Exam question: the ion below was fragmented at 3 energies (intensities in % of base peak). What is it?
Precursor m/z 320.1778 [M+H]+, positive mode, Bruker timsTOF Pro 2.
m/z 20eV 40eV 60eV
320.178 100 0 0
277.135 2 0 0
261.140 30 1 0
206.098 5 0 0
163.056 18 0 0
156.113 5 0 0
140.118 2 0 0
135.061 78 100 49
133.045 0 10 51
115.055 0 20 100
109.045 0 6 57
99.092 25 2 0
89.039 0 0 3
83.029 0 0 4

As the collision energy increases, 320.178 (C17H23FN3O2+) gives way to 115.055 (C9H7+) as the dominant ion.
Top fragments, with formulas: 261.140 C15H18FN2O+; 163.056 C10H8FO+; 135.061 C9H8F+; 133.045 C9H6F+; 115.055 C9H7+; 109.045 C7H6F+; 99.092 C5H11N2+. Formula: C17H22FN3O2. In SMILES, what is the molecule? C1CN(CC(=O)NC)CCN1C(=O)C1(c2ccc(F)cc2)CC1. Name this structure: 2-{4-[1-(4-fluorophenyl)cyclopropanecarbonyl]piperazin-1-yl}-N-methylacetamide.
